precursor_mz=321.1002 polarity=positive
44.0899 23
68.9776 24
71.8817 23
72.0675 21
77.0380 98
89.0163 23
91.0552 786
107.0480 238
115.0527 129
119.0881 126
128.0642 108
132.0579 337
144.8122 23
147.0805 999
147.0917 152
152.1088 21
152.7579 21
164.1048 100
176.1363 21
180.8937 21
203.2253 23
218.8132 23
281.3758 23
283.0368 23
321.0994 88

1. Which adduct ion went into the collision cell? [M+H]+
2. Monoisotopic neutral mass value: 320.0928
3. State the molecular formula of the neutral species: C16H17ClN2O3
4. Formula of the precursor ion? C16H18ClN2O3+
5. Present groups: amide, benzene ring, aryl chloride
6. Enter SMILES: c1(C)noc(Cl)c1CC(=O)NCC1CCOc2ccccc21
7. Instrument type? Bruker timsTOF Pro 2
8. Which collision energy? stepped 20/40/60 eV
9. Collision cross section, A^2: 242.7
